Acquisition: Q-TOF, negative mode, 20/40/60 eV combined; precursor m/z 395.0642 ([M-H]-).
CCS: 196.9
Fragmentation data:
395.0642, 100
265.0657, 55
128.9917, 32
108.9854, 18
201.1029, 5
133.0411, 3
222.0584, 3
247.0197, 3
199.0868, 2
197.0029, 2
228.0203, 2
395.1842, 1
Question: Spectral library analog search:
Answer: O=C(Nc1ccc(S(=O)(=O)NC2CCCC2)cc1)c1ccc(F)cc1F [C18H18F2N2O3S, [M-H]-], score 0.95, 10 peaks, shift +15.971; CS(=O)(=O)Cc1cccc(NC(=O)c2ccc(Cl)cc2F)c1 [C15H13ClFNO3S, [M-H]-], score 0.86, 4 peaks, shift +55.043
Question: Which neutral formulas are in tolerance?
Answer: C18H18ClFN2O3S (+1.0 ppm), C12H22F2O8S2 (-2.4 ppm), C13H24ClF2O5PS (-6.0 ppm), C21H14F2N2O2S (-7.4 ppm), C12H16ClF2N6O3P (+9.3 ppm); 224 CHNOPSFCl formulas within 10 ppm
Question: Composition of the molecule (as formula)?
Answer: C18H18ClFN2O3S
Question: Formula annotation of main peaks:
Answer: 265.0657 C12H13N2O3S-; 128.9917 C6H3ClF-; 108.9854 C6H2Cl-
Question: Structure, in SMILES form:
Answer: O=C(Nc1ccc(S(=O)(=O)NC2CCCC2)cc1)c1ccc(Cl)cc1F
